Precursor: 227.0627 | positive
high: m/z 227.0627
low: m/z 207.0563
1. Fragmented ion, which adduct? [M+H]+
2. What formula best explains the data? C10H8F2N2O2
3. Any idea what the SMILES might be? Cn1c(C(F)F)nc2cc(C(=O)O)ccc21
4. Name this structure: 2-(difluoromethyl)-1-methyl-1H-1,3-benzodiazole-5-carboxylic acid
5. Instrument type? Orbitrap ID-X
6. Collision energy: 20% (normalized)
